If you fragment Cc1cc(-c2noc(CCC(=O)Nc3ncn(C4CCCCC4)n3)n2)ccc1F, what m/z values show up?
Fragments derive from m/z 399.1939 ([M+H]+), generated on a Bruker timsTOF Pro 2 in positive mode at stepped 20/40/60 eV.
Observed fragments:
85.0516 ... 19, 121.0518 ... 20, 139.0624 ... 41, 151.0679 ... 20, 162.0726 ... 26, 167.0574 ... 40, 167.1303 ... 16, 205.0782 ... 55, 233.0731 ... 54, 249.1356 ... 7
317.1164 ... 21, 399.1943 ... 100
